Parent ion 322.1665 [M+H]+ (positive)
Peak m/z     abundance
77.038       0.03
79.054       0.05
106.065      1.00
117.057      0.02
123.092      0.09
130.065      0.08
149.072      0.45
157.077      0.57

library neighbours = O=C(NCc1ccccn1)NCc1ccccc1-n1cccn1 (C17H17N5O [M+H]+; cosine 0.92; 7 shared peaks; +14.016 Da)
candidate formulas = C18H19N5O (+0.8 ppm), C15H28FNOS2 (-1.3 ppm), C15H20FN5O2 (-2.7 ppm), C13H19F4N5 (+4.9 ppm), C9H22F3N5O4 (-9.9 ppm); 27 CHNOPSFCl formulas within 10 ppm
formula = C18H19N5O
fragments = 157.077 C10H9N2+, 149.072 C8H9N2O+, 123.092 C7H11N2+, 106.065 C7H8N+, 79.054 C6H7+
diagnostic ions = 77.038 = phenyl
smiles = O=C(NCc1ccccc1-n1cccn1)NCc1ncccc1C
name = 3-[(3-methylpyridin-2-yl)methyl]-1-{[2-(1H-pyrazol-1-yl)phenyl]methyl}urea
instrument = Bruker timsTOF Pro 2
collision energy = 40 eV
ccs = 173.4
